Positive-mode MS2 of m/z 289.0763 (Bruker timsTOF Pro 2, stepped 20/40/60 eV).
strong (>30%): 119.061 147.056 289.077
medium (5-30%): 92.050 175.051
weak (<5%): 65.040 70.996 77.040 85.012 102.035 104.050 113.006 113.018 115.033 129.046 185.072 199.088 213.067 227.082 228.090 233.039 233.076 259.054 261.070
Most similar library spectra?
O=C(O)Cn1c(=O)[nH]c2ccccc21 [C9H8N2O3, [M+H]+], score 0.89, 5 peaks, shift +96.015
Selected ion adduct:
[M+H]+
Formula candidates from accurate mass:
C11H19Cl2FO3 (-1.8 ppm), C13H12N4O2S (+3.2 ppm), C10H22ClO3PS (-8.9 ppm); 50 CHNOPSFCl formulas within 10 ppm
What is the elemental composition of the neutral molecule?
C13H12N4O2S
PRECURSOR_FORMULA:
C13H13N4O2S+
Compound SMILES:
CCc1nnsc1C(=O)N1CC(=O)Nc2ccccc21
